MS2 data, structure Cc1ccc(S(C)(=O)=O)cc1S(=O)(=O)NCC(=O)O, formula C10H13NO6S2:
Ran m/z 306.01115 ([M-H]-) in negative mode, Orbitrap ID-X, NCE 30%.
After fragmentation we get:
m/z: 232.99409 ab: 999 label: C8H9O4S2-
m/z: 169.03221 ab: 683 label: C8H9O2S-
m/z: 248.00501 ab: 183 label: C8H10NO4S2-
m/z: 306.01065 ab: 115 label: C10H12NO6S2-
m/z: 198.05867 ab: 38
m/z: 78.98556 ab: 31 label: CH3O2S-
